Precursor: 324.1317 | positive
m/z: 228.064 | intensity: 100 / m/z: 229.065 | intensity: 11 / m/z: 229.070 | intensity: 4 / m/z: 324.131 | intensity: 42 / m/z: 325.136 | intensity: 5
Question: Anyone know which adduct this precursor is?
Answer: [M+Na]+
Question: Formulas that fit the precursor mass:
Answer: C16H19N3O3 (-0.5 ppm), C14H24NO4P (-6.0 ppm), C12H23N5S2 (+9.9 ppm); 31 CHNOPSFCl formulas within 10 ppm
Question: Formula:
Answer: C16H19N3O3
Question: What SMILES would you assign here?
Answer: COC(=O)c1cccc(NC(=O)CCn2nc(C)cc2C)c1
Question: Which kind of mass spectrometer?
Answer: Bruker timsTOF Pro 2
Question: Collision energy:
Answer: 20 eV
Question: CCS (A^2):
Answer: 169.2
